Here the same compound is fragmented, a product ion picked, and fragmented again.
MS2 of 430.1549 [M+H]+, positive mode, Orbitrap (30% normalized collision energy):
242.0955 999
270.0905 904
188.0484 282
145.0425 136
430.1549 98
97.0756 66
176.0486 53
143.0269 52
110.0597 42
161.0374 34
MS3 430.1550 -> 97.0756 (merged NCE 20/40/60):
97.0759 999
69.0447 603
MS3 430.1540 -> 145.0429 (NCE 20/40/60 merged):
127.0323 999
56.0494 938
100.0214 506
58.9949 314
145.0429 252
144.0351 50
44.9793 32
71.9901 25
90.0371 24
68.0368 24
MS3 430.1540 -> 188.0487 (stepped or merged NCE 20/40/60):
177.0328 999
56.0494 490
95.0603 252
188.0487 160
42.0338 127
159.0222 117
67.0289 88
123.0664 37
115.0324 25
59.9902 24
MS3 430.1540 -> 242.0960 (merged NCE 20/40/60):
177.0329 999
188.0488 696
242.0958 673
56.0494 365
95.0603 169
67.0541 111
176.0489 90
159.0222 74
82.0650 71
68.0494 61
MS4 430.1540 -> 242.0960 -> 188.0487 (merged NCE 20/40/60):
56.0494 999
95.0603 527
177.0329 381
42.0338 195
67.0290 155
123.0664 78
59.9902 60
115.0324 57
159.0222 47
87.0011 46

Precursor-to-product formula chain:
C20H24N5O4S+ -(C15H15N3O4S)-> C5H9N2+
C20H24N5O4S+ -(C15H15N3O3)-> C5H9N2OS+
C20H24N5O4S+ -(C14H14N2O2)-> C6H10N3O2S+
C20H24N5O4S+ -(C10H8N2O2)-> C10H16N3O2S+ -(C4H6)-> C6H10N3O2S+
Formula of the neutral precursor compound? C20H23N5O4S. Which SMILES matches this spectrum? CCn1cnc(S(=O)(=O)N2CCC(C(=O)Nc3cccc(-c4ccno4)c3)CC2)c1. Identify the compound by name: 1-[(1-ETHYL-1H-IMIDAZOL-4-YL)SULFONYL]-N-[3-(1,2-OXAZOL-5-YL)PHENYL]PIPERIDINE-4-CARBOXAMIDE.
